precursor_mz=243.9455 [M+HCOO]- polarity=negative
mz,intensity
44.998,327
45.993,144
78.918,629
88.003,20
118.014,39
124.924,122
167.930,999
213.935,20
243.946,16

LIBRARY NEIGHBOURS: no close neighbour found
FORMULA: C3H6BrNO4
PRECURSOR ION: C4H7BrNO6-
RDBE: 1
CLASS: Organic 1,3-dipolar compounds > Allyl-type 1,3-dipolar organic compounds > Organic nitro compounds
SMILES: C(O)C(Br)(CO)[N+](=O)[O-]
NAME: bronopol
INSTRUMENT: Orbitrap ID-X
COLLISION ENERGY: NCE 15%
